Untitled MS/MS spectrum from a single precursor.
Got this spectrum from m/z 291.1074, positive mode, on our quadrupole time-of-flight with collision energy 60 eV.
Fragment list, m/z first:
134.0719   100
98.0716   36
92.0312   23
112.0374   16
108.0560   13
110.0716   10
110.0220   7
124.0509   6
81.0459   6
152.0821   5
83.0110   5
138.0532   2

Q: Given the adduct [M+H]+, what is the neutral mass? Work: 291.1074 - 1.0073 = 290.1001 Da.
36 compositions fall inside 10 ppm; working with C11H13F3N4O2 (+3.7 ppm; RDBE 6).
Candidate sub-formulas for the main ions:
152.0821 C7H10N3O+, loss of C4H4F3NO
124.0509 C5H6N3O+, loss of C6H8F3NO
112.0374 C3H5F3N+, loss of C8H9N3O2
110.0716 C5H8N3+, loss of C6H6F3NO2
110.0220 C3H3F3N+, loss of C8H11N3O2
108.0560 C5H6N3+, loss of C6H8F3NO2
98.0716 C4H8N3+, loss of C7H6F3NO2
92.0312 C3H4F2N+, loss of C8H10FN3O2
83.0110 C2H2F3+, loss of C9H12N4O2
Portions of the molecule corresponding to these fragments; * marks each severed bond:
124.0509 *C(=O)Nc1cc(C)n[nH]1
112.0374 *CN(*)CC(F)(F)F
110.0220 *CN(*)CC(F)(F)F
98.0716 *Nc1cc(C)n[nH]1
Solution: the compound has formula C11H13F3N4O2 and SMILES Cc1cc(NC(=O)C2CC(=O)N(CC(F)(F)F)C2)[nH]n1.
